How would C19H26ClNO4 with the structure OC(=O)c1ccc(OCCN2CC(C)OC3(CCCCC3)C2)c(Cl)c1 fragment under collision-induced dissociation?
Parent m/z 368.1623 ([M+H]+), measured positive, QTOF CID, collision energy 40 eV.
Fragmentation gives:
95.086/100  124.113/26  150.129/17  152.144/40  228.042/15  256.074/35  286.084/22  368.163/42
